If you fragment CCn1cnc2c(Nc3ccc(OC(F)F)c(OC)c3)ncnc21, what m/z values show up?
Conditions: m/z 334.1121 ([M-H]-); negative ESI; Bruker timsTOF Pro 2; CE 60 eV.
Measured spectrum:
High (30-100%): m/z 117.021, 212.058, 221.036, 239.046, 240.053, 240.089, 268.084
Mid (5-30%): m/z 184.062, 205.041, 212.091, 234.079, 278.069
Ion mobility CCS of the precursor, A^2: 180.8
